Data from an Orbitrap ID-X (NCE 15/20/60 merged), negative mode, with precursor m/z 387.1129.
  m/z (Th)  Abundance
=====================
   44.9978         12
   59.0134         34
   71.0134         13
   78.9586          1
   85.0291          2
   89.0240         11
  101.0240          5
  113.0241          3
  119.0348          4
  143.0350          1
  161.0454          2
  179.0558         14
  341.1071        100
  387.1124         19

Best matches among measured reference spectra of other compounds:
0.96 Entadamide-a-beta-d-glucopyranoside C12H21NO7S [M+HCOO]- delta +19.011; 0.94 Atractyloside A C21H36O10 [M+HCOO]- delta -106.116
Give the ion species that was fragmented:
[M+HCOO]-
Candidate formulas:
C12H19ClN8S (+1.5 ppm), C17H15F5N2 (-2.5 ppm), C14H24F2O3S2 (+3.5 ppm), C12H22O11 (-4.4 ppm), C10H20F5N2O3P (+4.5 ppm); 36 CHNOPSFCl formulas within 5 ppm
Formula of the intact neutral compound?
C12H22O11
Identify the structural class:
Organooxygen compounds / Carbohydrates and carbohydrate conjugates
Metabolite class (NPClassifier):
Carbohydrates; Saccharides
Name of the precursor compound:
trehalose
Tentative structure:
OCC1OC(OC2OC(CO)C(O)C(O)C2O)C(O)C(O)C1O
Anyone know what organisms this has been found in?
Caenorhabditis elegans, Streptomyces coelicolor, among others
